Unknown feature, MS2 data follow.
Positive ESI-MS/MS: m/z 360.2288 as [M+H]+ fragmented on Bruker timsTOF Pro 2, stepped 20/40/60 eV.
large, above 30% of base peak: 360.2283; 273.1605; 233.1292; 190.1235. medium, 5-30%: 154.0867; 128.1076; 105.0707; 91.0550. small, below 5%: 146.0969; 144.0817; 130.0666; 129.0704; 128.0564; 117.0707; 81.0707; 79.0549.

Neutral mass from [M+H]+: 360.2288 - 1.0073 = 359.2215 Da.
Tolerance 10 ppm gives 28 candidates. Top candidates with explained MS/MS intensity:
C13H29N9OS -0.2 ppm, 96%
C20H29N3O3 +1.8 ppm, 99%
C16H25N9O +9.2 ppm, 100%
Equal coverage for C20H29N3O3 and C16H25N9O in the MS/MS; the formula we report is C20H29N3O3 (+1.8 ppm, RDBE 8).
The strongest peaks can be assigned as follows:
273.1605 C16H21N2O2+, loss of morpholine (C4H9NO)
233.1292 C13H17N2O2+, loss of C7H13NO
190.1235 C12H16NO+, loss of C8H14N2O2
154.0867 C8H12NO2+, loss of C12H18N2O
144.0817 C10H10N+, loss of C10H20N2O3
128.1076 C7H14NO+, loss of C13H16N2O2
105.0707 C8H9+, loss of C12H21N3O3
91.0550 C7H7+, loss of C13H23N3O3; benzyl/tropylium
81.0707 C6H9+, loss of C14H21N3O3
So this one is N-[2-(morpholin-4-yl)-1-phenylethyl]-7-oxa-2-azaspiro[3.5]nonane-2-carboxamide, C20H29N3O3, with SMILES O=C(NC(CN1CCOCC1)c1ccccc1)N1CC2(CCOCC2)C1.
